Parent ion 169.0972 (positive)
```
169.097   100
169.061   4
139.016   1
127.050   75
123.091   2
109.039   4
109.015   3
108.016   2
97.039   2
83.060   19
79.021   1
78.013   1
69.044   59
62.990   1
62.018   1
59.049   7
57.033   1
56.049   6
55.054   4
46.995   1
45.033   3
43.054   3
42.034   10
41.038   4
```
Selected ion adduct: [M+H]+. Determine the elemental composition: C8H12N2O2. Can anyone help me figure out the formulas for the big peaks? 127.050 C5H7N2O2+, 109.039 C5H5N2O+, 83.060 C4H7N2+, 69.044 C3H5N2+, 59.049 C3H7O+, 55.054 C4H7+, 43.054 C3H7+, 41.038 C3H5+. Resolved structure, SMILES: CC(C)C(C(=O)O)n1ccnc1. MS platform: Orbitrap ID-X. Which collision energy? NCE 20/30/60 merged.
